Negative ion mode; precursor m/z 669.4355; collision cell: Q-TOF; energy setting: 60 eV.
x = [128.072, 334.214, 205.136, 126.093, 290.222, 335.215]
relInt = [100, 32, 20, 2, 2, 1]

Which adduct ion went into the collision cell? [2M-H]-. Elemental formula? C18H29N3O3. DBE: 6. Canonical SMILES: Cc1nn(CC(C)C)c(C)c1CCC(=O)N1CCCCC1C(=O)O.
